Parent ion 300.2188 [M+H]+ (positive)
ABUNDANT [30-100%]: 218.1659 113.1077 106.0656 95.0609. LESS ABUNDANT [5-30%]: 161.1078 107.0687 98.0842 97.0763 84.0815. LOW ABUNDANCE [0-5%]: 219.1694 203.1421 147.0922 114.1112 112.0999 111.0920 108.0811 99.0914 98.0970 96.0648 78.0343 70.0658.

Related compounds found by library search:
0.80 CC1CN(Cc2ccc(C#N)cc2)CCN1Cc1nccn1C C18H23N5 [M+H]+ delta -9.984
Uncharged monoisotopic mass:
299.2110
Write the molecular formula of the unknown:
C17H25N5
2D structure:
CC1CN(C(C)c2cccnc2)CCN1Cc1nccn1C
Instrument:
Bruker timsTOF Pro 2
CE:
40 eV
Collision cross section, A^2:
169.6
